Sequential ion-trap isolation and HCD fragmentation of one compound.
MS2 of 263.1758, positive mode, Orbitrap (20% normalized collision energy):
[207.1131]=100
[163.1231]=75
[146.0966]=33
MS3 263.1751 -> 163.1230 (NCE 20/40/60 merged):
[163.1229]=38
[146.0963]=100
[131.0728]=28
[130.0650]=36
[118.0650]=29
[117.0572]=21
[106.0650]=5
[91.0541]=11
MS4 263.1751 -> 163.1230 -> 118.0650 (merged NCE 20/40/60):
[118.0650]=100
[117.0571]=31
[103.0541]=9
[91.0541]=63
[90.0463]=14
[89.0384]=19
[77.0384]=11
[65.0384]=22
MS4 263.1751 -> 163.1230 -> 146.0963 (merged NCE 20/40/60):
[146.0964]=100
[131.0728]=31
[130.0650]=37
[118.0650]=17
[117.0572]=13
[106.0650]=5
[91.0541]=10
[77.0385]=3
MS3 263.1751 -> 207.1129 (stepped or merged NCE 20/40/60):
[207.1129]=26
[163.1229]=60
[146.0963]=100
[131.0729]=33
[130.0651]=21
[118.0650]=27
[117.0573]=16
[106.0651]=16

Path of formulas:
C15H23N2O2+ -(C5H8O2)-> C10H15N2+ -(C2H7N)-> C8H8N+
C15H23N2O2+ -(C5H8O2)-> C10H15N2+ -(H3N)-> C10H12N+
C15H23N2O2+ -(C4H8)-> C11H15N2O2+
Adduct	[M+H]+
Formula	C15H22N2O2
Smiles	C1c2ccccc2NCC1CNC(=O)OC(C)(C)C
